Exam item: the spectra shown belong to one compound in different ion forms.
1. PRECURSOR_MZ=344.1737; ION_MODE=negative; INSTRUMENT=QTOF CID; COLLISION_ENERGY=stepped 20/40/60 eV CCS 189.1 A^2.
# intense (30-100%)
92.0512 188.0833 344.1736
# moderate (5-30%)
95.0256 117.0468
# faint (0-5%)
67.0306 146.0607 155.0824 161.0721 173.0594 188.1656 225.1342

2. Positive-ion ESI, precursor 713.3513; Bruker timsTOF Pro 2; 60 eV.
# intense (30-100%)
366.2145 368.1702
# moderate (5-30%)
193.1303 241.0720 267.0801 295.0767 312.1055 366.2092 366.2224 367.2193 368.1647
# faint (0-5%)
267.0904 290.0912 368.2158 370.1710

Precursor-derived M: 345.1810 from 344.1737 as [M-H]-; 345.1810 from 713.3513 as [2M+Na]+.
formula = C17H23N5O3
fragments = from the [M-H]- precursor, 188.0833 C10H10N3O-; 117.0468 C7H5N2-; 95.0256 C4H3N2O-; 92.0512 C6H6N-; 67.0306 C3H3N2-
smiles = CC1NC(C(=O)NCC(=O)NC(C)(C)C)=NN(c2ccccc2)C1=O
